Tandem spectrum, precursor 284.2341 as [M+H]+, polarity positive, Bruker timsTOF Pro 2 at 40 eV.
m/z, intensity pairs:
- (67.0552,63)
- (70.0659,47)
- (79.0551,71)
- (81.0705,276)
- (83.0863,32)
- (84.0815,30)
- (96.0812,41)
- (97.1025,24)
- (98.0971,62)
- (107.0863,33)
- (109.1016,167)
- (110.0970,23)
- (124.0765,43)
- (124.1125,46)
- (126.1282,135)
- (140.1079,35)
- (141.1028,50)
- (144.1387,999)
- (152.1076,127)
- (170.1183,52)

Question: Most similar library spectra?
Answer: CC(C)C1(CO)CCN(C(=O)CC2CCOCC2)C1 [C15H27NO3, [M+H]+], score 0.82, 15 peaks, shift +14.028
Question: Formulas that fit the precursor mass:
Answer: C15H29N3O2 (+3.0 ppm), C8H26FN9O (+8.4 ppm), C10H27F2N7 (-9.8 ppm)
Question: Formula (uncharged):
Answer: C15H29N3O2
Question: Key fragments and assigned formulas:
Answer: 152.1076 C9H14NO+; 144.1387 C8H18NO+; 126.1282 C8H16N+; 109.1016 C8H13+; 81.0705 C6H9+
Question: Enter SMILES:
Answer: NCC1CCC(NC(=O)N2CCCC(CCO)CC2)C1
